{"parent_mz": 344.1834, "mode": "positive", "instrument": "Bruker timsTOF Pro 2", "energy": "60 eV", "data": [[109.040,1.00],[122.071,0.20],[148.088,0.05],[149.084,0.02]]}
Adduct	[M+H]+
Formula	C16H21N7O2
Fragments	148.088 C8H10N3+; 122.071 C6H8N3+; 109.040 C5H5N2O+
Groups	amide, piperazine, pyrazole, pyrimidine
Smiles	Cc1cc(C(=O)NCCC(=O)N2CCN(c3ncccn3)CC2)[nH]n1
